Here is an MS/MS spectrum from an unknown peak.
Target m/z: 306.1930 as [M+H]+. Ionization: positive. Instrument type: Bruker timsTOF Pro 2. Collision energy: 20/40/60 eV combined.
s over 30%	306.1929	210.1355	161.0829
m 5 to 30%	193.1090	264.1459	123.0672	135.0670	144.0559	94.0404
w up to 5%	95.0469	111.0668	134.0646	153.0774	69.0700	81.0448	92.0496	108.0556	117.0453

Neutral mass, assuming [M+H]+: 306.1930 - 1.0073 = 305.1857 Da.
10 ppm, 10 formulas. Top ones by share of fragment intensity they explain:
C15H23N5O2 +1.8 ppm, 98%
C13H28N3O3P -3.6 ppm, 86%
C14H28ClN3O2 -4.2 ppm, 83%
The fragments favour C15H23N5O2 (+1.8 ppm; RDBE 7).
Here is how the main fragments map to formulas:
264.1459 C12H18N5O2+, loss of C3H6
210.1355 C9H16N5O+, loss of C6H8O
193.1090 C9H13N4O+, loss of C6H11NO
161.0829 C8H9N4+, loss of C7H15NO2
144.0559 C8H6N3+, loss of C7H18N2O2
135.0670 C6H7N4+, loss of C9H17NO2
123.0672 C5H7N4+, loss of C10H17NO2
Structural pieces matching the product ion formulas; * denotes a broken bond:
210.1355 *NC1CN(c2ccnc(N)n2)CC1OC
193.1090 *C1CN(c2ccnc(N)n2)CC1OC
161.0829 *C1CN(c2ccnc(N)n2)CC1*
135.0670 *CN(C*)c1ccnc(N)n1
The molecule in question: rac-N-[(3R,4S)-1-(2-aminopyrimidin-4-yl)-4-methoxypyrrolidin-3-yl]-3-methylcyclobutane-1-carboxamide (C15H23N5O2), SMILES c1cnc(N)nc1N1CC(NC(=O)C2CC(C)C2)C(OC)C1.
